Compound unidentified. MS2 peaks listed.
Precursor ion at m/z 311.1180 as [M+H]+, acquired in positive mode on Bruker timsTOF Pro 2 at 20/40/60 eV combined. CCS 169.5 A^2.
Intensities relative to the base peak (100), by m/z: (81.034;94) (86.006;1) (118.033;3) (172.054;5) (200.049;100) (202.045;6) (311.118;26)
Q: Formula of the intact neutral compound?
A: C13H18N4O3S
Q: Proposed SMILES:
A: COCCn1cnnc1SCC(=O)N(C)Cc1ccco1
